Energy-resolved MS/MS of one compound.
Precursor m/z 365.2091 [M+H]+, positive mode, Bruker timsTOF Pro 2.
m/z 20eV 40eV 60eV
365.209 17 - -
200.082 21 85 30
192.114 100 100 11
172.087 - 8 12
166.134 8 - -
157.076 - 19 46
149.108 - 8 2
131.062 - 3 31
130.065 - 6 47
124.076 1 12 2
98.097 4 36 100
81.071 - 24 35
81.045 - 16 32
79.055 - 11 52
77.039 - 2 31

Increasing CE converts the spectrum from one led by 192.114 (C10H14N3O+) to one led by 98.097 (C6H12N+).
What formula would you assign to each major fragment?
200.082 C11H10N3O+, 192.114 C10H14N3O+, 172.087 C10H10N3+, 157.076 C10H9N2+, 131.062 C8H7N2+, 130.065 C9H8N+, 124.076 C7H10NO+, 98.097 C6H12N+
Proposed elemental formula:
C20H24N6O
Translate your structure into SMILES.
Cc1nn(-c2ccccc2)cc1NC(=O)N1CCC(Cn2cccn2)CC1
